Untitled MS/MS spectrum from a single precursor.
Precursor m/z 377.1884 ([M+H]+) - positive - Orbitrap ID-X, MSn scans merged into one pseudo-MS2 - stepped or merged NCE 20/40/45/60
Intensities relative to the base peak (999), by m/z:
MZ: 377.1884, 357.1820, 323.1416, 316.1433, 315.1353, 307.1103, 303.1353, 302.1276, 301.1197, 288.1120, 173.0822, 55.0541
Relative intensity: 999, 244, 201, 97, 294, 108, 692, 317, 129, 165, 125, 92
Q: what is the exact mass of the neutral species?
376.1812
What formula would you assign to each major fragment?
357.1820 C21H21N6+, 323.1416 C17H16FN6+, 315.1353 C18H15N6+, 303.1353 C17H15N6+, 302.1276 C17H14N6+
What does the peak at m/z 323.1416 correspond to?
C17H16FN6+
Neutral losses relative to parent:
FH (hydrogen fluoride) to 357.1820
MolecularFormula:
C21H21FN6
Rings/DBs:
14
Groups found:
aniline nitrogen; benzene ring; pyridine; imidazole; aryl fluoride
Proposed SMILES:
c1(-c2ccc(Nc3cc4c(ncn4CC4CC4)c(C)c3F)nc2)cn(C)cn1
